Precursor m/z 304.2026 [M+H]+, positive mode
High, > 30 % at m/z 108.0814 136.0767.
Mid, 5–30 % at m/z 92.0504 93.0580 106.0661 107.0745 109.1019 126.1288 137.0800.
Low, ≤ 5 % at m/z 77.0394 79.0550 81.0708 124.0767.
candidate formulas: C14H26FN3O3 (-1.6 ppm), C17H25N3O2 (+2.1 ppm), C15H30NO3P (-3.3 ppm), C16H30ClNO2 (-3.9 ppm), C12H25F4N3O (+6.4 ppm); 10 CHNOPSFCl formulas within 10 ppm
formula: C17H25N3O2
groups: urea, pyridine, piperidine
smiles: Cc1ccc(CNC(=O)N2CC3CCCC(C3)C2)c(=O)n1C
instrument: Bruker timsTOF Pro 2
collision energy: 60 eV
ccs: 174.9
